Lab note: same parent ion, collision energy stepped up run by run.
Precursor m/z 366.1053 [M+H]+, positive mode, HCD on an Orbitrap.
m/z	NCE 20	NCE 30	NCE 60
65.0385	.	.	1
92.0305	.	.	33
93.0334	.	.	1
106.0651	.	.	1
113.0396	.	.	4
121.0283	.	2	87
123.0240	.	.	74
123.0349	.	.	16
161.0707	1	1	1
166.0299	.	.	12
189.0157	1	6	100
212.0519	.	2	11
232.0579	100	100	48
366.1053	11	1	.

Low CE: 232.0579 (C10H9F3NO2+) most intense. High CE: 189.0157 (C8H4F3O2+) most intense.
Question: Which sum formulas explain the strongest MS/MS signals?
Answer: 232.0579 C10H9F3NO2+; 212.0519 C10H8F2NO2+; 189.0157 C8H4F3O2+; 166.0299 C8H5FNO2+; 123.0240 C7H4FO+; 121.0283 C7H5O2+
Question: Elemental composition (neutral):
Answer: C17H14F3N3O3
Question: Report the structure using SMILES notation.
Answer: c1ccc(OC(F)(F)F)c(C(=O)NCCn2cc(-c3ccco3)cn2)c1
